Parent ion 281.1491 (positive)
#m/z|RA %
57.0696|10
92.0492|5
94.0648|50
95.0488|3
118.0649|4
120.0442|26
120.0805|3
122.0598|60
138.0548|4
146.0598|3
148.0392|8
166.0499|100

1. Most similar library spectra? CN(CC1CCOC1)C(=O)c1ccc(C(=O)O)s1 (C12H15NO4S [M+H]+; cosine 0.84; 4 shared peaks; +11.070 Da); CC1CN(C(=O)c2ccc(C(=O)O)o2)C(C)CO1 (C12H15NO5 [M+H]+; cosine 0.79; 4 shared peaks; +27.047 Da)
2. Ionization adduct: [M+H]+
3. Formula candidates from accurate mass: C12H22F2N2OS (-1.0 ppm), C14H20N2O4 (-1.7 ppm), C15H21FN2S (+3.1 ppm); 7 CHNOPSFCl formulas within 5 ppm
4. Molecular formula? C14H20N2O4
5. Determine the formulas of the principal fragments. 148.0392 C8H6NO2+; 122.0598 C7H8NO+; 120.0442 C7H6NO+; 94.0648 C6H8N+; 57.0696 C4H9+
6. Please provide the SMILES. CC(C)(C)OC(=O)Nc1ccc(C(N)CC(=O)O)cc1
7. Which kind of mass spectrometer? Orbitrap ID-X
8. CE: 60% (normalized)
